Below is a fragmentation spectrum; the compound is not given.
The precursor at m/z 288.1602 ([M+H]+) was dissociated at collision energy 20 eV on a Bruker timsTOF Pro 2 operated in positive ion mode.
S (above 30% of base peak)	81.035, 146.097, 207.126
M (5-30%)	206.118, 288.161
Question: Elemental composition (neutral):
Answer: C17H21NO3
Question: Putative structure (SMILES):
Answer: CC1Cc2ccccc2N1CC(O)COCc1ccco1
